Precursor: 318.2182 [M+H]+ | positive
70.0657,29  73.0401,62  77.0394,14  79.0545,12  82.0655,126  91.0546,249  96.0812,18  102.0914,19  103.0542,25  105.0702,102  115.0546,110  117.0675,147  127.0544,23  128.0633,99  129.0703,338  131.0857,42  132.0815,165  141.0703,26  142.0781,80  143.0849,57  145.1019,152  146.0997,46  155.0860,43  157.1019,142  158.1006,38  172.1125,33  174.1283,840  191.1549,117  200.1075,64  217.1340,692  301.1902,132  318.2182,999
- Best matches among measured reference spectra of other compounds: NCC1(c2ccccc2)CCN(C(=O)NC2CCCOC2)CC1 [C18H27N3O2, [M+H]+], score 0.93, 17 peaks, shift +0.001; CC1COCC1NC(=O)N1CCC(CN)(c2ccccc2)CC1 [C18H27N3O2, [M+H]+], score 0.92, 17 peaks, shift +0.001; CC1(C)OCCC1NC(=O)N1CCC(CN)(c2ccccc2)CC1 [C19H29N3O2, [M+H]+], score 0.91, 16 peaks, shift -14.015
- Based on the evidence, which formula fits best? C18H27N3O2
- Note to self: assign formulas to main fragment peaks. 217.1340 C13H17N2O+; 174.1283 C12H16N+; 132.0815 C9H10N+; 129.0703 C10H9+; 91.0546 C7H7+
- Annotated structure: NCC1(c2ccccc2)CCN(C(=O)NCC2CCCO2)CC1
- What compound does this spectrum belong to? 4-(aminomethyl)-N-{[(2R)-oxolan-2-yl]methyl}-4-phenylpiperidine-1-carboxamide
- Which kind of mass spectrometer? Bruker timsTOF Pro 2
- Which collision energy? 20/40/60 eV combined
- CCS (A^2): 180.0
